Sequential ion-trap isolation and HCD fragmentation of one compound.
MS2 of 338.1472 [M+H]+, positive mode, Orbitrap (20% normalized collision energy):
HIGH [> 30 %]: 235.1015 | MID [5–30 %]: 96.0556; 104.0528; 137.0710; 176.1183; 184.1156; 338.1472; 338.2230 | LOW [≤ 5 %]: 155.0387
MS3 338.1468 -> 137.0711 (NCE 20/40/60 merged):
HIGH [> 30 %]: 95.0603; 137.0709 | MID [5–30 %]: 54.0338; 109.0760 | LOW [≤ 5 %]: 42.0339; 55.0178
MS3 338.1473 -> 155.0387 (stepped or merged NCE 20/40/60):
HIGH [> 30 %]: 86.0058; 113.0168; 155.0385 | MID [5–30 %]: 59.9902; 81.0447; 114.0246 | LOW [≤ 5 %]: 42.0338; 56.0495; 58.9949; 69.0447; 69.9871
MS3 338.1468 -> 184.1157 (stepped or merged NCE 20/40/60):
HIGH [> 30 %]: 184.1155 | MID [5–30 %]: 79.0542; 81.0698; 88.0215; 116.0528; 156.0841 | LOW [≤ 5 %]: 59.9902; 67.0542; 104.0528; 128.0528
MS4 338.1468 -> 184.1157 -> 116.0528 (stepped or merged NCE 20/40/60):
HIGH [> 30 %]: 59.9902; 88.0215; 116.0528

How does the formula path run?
C15H24N5S2+ -(C10H17NS)-> C5H7N4S+
C15H24N5S2+ -(C5H6N4S)-> C10H18NS+ -(C5H8)-> C5H10NS+
Question: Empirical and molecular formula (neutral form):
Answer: C15H23N5S2
Question: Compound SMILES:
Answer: Cc1cn2nc(NCC3(N4CCSCC4)CCCC3)sc2n1
